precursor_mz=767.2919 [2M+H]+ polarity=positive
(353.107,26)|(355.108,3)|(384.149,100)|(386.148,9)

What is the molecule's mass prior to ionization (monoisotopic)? 383.1416. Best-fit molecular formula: C19H21N5O2S. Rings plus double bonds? 12. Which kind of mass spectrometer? Bruker timsTOF Pro 2. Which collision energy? 40 eV. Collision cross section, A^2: 253.8.
